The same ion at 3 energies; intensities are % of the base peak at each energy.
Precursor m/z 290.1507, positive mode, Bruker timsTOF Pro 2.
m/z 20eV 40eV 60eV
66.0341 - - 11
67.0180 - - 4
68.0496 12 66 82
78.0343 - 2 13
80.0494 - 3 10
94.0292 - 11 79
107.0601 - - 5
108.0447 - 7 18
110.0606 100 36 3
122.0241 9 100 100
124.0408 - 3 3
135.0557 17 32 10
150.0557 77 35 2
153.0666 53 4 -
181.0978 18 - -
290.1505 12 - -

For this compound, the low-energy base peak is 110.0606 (C6H8NO+) and the high-energy base peak is 122.0241 (C6H4NO2+).
ADDUCT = [M+H]+
FRAGMENTS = 181.0978 C9H13N2O2+, 153.0666 C7H9N2O2+, 150.0557 C8H8NO2+, 135.0557 C7H7N2O+, 122.0241 C6H4NO2+, 110.0606 C6H8NO+, 108.0447 C6H6NO+, 94.0292 C5H4NO+
FORMULA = C15H19N3O3
SMILES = CCOc1ncccc1C(=O)N(C)Cc1c(C)noc1C
